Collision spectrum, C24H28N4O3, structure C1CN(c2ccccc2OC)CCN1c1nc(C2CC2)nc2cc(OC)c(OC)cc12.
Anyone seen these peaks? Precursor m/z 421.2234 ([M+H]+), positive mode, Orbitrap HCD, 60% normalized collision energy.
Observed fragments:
120.0443 | 59 "C7H6NO+"
134.0599 | 37 "C8H8NO+"
146.0600 | 185 "C9H8NO+"
162.0914 | 53 "C10H12NO+"
187.0865 | 43 "C11H11N2O+"
214.0979 | 60 "C12H12N3O+"
215.0820 | 61 "C12H11N2O2+"
216.0898 | 40 "C12H12N2O2+"
228.1137 | 64 "C13H14N3O+"
229.0975 | 108 "C13H13N2O2+"
230.0933 | 117 "C12H12N3O2+"
231.1125 | 202 "C13H15N2O2+"
242.0929 | 89 "C13H12N3O2+"
243.1010 | 62
244.1087 | 119 "C13H14N3O2+"
246.1242 | 929 "C13H16N3O2+"
256.1085 | 332 "C14H14N3O2+"
257.1164 | 48
258.1241 | 999 "C14H16N3O2+"
272.1402 | 127 "C15H18N3O2+"
